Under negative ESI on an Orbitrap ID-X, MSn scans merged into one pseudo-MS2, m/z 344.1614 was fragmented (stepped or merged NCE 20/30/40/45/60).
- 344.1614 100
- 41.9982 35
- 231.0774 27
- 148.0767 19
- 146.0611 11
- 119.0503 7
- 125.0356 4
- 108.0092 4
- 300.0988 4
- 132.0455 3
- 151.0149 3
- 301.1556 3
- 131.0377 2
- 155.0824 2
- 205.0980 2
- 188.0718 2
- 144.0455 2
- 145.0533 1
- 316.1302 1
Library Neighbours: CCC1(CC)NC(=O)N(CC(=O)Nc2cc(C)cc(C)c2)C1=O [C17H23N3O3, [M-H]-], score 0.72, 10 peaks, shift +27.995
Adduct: [M-H]-
Formula: C18H23N3O4
Groups: amide; imide; phenol; urea; benzene ring
Smiles: CCC1(CC)NC(=O)N(CC(=O)N2CCc3ccc(O)cc3C2)C1=O
